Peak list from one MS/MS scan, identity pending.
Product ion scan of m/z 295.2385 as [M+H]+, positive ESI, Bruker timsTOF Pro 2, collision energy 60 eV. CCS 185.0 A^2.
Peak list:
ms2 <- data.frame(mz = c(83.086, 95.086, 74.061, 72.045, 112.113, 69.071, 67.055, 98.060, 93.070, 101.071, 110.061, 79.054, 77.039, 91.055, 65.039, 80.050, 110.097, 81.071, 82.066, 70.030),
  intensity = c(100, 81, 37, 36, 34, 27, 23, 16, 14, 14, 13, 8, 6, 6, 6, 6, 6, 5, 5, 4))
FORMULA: C17H30N2O2
NAME: 1-cyclohexyl-N-(2,2-dimethyloxan-4-yl)azetidine-3-carboxamide
SMILES: CC1(C)CC(NC(=O)C2CN(C3CCCCC3)C2)CCO1
